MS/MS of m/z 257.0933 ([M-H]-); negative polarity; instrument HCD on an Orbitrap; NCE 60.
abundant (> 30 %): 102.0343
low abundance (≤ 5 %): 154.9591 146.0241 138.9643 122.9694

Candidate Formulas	C14H14N2O3 (+0.5 ppm), C11H18ClF3O (+2.9 ppm), C8H20Cl2N4O (-3.3 ppm), C10H18F3O2P (+3.6 ppm); 12 CHNOPSFCl formulas within 5 ppm
Formula	C14H14N2O3
Fragments	146.0241 C8H4NO2-; 102.0343 C7H4N-
Smiles	O=C(c1ccc(C#N)cc1)N1CCCCC1C(=O)O
